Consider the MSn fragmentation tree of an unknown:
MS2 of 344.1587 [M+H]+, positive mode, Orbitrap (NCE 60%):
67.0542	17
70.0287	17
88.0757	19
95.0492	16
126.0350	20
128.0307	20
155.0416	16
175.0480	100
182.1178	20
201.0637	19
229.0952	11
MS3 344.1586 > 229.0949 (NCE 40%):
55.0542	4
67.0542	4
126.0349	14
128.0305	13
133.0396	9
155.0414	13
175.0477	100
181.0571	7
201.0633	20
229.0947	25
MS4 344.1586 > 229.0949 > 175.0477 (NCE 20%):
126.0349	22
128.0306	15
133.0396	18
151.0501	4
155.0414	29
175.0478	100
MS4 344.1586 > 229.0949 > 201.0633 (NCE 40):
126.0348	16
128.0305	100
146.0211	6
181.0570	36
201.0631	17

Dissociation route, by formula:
C16H21F3N3O2+ -(C5H9NO2)-> C11H12F3N2+ -(C4H6)-> C7H6F3N2+
C16H21F3N3O2+ -(C5H9NO2)-> C11H12F3N2+ -(C2H4)-> C9H8F3N2+
formula: C16H20F3N3O2
smiles: O=C(C1CCN(c2ncccc2C(F)(F)F)CC1)N1CCOCC1
